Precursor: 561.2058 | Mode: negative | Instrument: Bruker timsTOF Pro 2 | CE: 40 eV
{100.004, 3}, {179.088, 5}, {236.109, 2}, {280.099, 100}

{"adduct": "[2M-H]-", "neutral_mass": "281.1063", "formula": "C14H16FNO4", "smiles": "O=C(O)CNC(=O)C1(c2cccc(F)c2)CCOCC1", "name": "2-{[4-(3-fluorophenyl)oxan-4-yl]formamido}acetic acid"}
